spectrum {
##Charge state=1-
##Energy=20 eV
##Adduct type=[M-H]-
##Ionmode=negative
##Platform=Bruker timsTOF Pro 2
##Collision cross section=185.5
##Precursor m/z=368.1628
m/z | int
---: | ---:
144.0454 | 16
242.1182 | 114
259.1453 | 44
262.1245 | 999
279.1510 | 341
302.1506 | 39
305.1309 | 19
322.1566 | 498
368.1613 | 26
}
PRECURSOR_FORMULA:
C20H22N3O4-
Identify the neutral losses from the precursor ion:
CH2O2 (formic acid (or H2O + CO)) to 322.1566
Proposed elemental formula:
C20H23N3O4
What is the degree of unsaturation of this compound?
11
Resolved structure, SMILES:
Cc1c(C(=O)O)cnn1-c1ccc(C(=O)NC2CCCC3OCCC23)cc1
